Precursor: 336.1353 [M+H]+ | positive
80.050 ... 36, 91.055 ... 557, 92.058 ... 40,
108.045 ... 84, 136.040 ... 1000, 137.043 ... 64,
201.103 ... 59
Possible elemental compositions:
C12H17N9OS (+1.0 ppm), C10H19FN7O3P (+2.7 ppm), C19H17N3O3 (+3.1 ppm), C14H17F4N3O2 (+7.0 ppm), C8H23ClFN7O2S (-7.8 ppm); 59 CHNOPSFCl formulas within 10 ppm
What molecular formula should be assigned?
C19H17N3O3
Annotated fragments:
136.040 C7H6NO2+; 108.045 C6H6NO+; 91.055 C7H7+
Which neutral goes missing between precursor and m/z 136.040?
C12H12N2O
Putative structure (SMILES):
c1cc(C(=O)Nc2cccn(Cc3ccccc3)c2=O)c(=O)[nH]c1C
Which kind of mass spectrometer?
Bruker timsTOF Pro 2
Collision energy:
40 eV
Collision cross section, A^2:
180.1
